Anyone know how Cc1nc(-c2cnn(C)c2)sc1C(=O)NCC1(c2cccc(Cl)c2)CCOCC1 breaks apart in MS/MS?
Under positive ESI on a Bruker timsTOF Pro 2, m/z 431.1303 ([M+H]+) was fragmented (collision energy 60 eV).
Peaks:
	108.056 | 100%
	179.052 | 99%
	139.033 | 24%
	125.017 | 23%
	138.025 | 17%
	178.044 | 16%
	193.066 | 14%
	112.022 | 14%
	165.037 | 11%
	206.039 | 9%
	72.003 | 8%
	153.049 | 7%
	70.996 | 5%
	223.065 | 5%
	192.060 | 5%
CCS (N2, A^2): 205.8
